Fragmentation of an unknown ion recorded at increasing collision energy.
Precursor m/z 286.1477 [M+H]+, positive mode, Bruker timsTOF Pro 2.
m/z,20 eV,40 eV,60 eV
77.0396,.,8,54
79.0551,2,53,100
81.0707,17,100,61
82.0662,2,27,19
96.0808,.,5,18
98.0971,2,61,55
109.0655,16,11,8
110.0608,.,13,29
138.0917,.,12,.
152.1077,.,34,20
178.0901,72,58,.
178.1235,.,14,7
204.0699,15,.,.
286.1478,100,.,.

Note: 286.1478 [C14H24NO3S+] is the top peak at low CE, replaced by 79.0551 [C6H7+] once the energy is high.
Identify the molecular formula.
C14H23NO3S
Structure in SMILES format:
CS(=O)(=O)CC1CCN(C(=O)C2CC2C2CC2)CC1
